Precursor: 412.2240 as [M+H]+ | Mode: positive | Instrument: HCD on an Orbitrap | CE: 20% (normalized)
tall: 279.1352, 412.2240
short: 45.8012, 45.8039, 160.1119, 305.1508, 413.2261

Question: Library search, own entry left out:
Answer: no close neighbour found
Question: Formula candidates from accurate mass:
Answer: C24H25N7 (-1.0 ppm), C21H31F2N3OS (+2.8 ppm), C19H35ClFNO5 (-5.0 ppm); 36 CHNOPSFCl formulas within 5 ppm
Question: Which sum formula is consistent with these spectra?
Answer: C24H25N7
Question: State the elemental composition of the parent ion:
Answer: C24H26N7+
Question: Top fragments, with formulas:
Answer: 279.1352 C15H15N6+
Question: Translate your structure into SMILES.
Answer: n1c(N2CCN(Cc3ccccc3)CC2)nc2nccnc2c1NCc1ccccc1
